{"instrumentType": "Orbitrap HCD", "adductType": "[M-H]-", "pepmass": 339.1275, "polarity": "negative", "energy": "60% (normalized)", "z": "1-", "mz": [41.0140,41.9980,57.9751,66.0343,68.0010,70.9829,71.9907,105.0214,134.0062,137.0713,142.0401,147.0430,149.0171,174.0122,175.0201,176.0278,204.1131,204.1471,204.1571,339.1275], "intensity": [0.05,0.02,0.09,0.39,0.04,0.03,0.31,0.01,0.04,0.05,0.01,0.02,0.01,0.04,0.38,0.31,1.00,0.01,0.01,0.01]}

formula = C18H20N4OS
smiles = CC(C)CC(C(=O)Nc1nc(-c2cccnc2)cs1)n1cccc1
